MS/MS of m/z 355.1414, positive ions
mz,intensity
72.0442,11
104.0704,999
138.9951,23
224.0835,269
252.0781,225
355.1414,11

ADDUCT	[M+H]+
FORMULA	C17H23ClN2O4
SMILES	C(CC(C)C)(NC(=O)c1ccc(Cl)cc1)C(=O)NCCC(=O)OC
INSTRUMENT	Orbitrap ID-X
COLLISION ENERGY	NCE 15%
